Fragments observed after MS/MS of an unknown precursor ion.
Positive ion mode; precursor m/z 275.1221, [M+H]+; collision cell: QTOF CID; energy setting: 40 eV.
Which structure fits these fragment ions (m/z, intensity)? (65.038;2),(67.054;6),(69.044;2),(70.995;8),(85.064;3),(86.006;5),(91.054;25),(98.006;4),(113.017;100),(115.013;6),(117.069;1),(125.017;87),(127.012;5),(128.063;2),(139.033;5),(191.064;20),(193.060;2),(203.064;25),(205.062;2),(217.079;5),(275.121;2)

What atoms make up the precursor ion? C15H19N2OS+. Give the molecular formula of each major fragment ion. 203.064 C11H11N2S+; 125.017 C5H5N2S+; 113.017 C4H5N2S+. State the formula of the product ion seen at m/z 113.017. C4H5N2S+. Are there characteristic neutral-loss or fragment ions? 91.054 = benzyl/tropylium. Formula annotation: C15H18N2OS. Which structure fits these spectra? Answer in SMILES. c1ccc(Cc2csc(NC3CCOCC3)n2)cc1. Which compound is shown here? 4-benzyl-N-(oxan-4-yl)-1,3-thiazol-2-amine.
